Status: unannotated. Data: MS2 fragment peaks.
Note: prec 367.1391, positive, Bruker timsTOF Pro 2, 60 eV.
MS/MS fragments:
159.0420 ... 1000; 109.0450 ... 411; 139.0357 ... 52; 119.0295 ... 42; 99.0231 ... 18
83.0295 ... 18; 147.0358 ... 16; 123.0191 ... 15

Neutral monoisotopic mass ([M+H]+): 367.1391 - 1.0073 = 366.1318 Da
Elemental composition C17H17F3N4O2 (+4.0 ppm, RDBE 10), picked from 101 formulas within 10 ppm.
Peak-by-peak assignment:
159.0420 C8H6F3+, loss of C9H12N4O2
139.0357 C8H5F2+, loss of C9H13FN4O2
119.0295 C8H4F+, loss of C9H14F2N4O2
109.0450 C7H6F+, loss of C10H12F2N4O2
Putative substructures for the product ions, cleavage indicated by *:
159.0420 *Cc1ccc(C(F)(F)F)cc1
Annotated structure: 6-oxo-N-(1-{[4-(trifluoromethyl)phenyl]methyl}pyrrolidin-3-yl)-1,6-dihydropyridazine-3-carboxamide (C17H17F3N4O2), O=C(NC1CCN(Cc2ccc(C(F)(F)F)cc2)C1)c1ccc(=O)[nH]n1
Similar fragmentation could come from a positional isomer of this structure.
